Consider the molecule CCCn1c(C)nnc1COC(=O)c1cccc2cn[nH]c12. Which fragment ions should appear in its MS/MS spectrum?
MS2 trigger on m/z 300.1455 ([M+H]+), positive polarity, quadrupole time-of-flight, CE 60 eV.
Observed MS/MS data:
over 30%	96.0557 [C4H6N3+] 90.0339 117.0449 [C7H5N2+] 145.0399 [C8H5N2O+]
5 to 30%	69.0453 138.1026 [C7H12N3+] 97.0743
up to 5%	116.0500 68.0494 213.0766 129.0458 [C8H5N2+] 64.0180 102.0349 [C7H4N+]
Ion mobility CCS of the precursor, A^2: 167.5
